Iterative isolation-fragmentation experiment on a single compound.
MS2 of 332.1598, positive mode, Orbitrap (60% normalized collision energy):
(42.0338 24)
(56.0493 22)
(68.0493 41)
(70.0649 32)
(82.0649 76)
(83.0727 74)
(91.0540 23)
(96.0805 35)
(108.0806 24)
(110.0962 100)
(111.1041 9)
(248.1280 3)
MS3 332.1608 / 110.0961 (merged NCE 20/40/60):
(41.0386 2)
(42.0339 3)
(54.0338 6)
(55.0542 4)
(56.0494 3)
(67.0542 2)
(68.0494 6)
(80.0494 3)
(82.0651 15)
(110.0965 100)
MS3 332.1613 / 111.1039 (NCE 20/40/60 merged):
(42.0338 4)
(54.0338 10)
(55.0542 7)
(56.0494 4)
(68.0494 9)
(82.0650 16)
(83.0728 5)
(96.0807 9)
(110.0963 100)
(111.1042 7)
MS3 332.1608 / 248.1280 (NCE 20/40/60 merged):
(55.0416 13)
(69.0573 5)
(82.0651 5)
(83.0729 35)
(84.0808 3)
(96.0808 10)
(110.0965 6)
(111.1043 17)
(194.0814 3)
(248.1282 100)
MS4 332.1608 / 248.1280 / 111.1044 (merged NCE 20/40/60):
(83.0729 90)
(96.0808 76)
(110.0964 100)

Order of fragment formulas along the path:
C17H22N3O4+, minus C10H10N2O4 gives C7H12N+
C17H22N3O4+, minus C10H9N2O4 gives C7H13N+
C17H22N3O4+, minus C3H4N2O gives C14H18NO3+, minus C7H5O3 gives C7H13N+
Adduct: [M+H]+
Formula: C17H21N3O4
Smiles: Cc1noc(C2CCCN(CCOc3cccc(C(=O)O)c3)C2)n1
